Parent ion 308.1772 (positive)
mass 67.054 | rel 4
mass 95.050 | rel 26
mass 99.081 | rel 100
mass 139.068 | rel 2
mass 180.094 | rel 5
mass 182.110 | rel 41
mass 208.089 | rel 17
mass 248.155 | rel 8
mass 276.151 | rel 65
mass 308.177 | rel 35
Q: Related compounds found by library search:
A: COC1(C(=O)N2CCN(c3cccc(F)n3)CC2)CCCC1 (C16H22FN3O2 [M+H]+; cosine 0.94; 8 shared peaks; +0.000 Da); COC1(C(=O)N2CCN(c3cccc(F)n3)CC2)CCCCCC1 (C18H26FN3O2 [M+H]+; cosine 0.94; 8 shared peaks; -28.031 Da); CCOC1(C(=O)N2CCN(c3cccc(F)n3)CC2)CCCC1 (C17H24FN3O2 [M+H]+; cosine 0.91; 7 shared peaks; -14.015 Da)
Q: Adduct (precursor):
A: [M+H]+
Q: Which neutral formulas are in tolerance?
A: C16H22FN3O2 (+1.0 ppm), C14H27FNO3P (-4.3 ppm), C14H21F4N3 (+9.0 ppm); 16 CHNOPSFCl formulas within 10 ppm
Q: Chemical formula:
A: C16H22FN3O2
Q: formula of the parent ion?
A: C16H23FN3O2+
Q: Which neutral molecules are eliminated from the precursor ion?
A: CH4O (methanol) to 276.151
Q: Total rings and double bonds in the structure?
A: 7
Q: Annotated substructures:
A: amide; methoxy; pyridine; piperazine; aryl fluoride
Q: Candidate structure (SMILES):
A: C(=O)(N1CCN(c2ccc(F)cn2)CC1)C1(OC)CCCC1
Q: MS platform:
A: Bruker timsTOF Pro 2
Q: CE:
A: 20 eV
Q: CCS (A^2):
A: 167.5
